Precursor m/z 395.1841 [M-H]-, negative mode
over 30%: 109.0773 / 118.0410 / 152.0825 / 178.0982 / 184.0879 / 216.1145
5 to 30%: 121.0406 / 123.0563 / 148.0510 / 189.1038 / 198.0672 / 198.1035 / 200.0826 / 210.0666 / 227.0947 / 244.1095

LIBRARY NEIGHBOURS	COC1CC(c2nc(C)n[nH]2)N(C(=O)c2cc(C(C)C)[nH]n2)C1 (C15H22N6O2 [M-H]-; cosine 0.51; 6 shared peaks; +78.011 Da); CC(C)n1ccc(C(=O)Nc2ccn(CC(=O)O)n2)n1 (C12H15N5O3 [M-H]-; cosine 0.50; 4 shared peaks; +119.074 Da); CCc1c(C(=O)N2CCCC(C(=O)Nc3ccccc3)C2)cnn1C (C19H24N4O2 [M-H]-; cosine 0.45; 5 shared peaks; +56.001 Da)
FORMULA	C20H24N6O3
SMILES	c1(-c2noc(C3(OC)CCN(C(=O)c4cc(C(C)C)[nH]n4)CC3)n2)ccccn1
INSTRUMENT	Bruker timsTOF Pro 2
COLLISION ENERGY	40 eV
CCS	209.7
